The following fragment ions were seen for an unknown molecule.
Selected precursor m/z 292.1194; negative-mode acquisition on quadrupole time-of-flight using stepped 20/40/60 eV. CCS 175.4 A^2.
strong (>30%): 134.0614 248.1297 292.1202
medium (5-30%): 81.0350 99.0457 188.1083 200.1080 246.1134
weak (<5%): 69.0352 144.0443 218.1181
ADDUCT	[M-H]-
FORMULA	C15H19NO5
SMILES	Cc1c(C(=O)O)cccc1C(=O)NCC1(CO)CCOC1
